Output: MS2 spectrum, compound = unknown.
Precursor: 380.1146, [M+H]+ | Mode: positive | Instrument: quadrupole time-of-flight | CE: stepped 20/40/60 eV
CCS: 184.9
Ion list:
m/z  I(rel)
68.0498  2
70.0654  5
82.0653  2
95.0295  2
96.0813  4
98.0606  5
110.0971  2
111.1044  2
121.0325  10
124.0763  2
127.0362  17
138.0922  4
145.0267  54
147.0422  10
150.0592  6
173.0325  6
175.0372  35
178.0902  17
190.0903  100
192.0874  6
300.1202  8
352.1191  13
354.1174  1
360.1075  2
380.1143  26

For [M+H]+ the neutral molecule weighs 380.1146 - 1.0073 = 379.1073.
Accurate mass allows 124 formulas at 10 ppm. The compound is C16H20F3NO4S (+2.1 ppm, 6 rings plus double bonds).
Given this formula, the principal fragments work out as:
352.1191 C15H21F3NO3S+, loss of carbon monoxide (CO)
300.1202 C15H17F3NO2+, loss of CH4O2S
190.0903 C8H16NO2S+, loss of C8H5F3O2
178.0902 C7H16NO2S+, loss of C9H5F3O2
175.0372 C8H6F3O+, loss of C8H15NO3S
150.0592 C5H12NO2S+, loss of C11H9F3O2
147.0422 C7H6F3+, loss of C9H15NO4S
145.0267 C7H4F3+, loss of C9H17NO4S
121.0325 C4H9O2S+, loss of C12H12F3NO2
Assigned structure CC(CS(C)(=O)=O)N(C(=O)COc1ccc(C(F)(F)F)cc1)C1CC1; molecular formula C16H20F3NO4S.
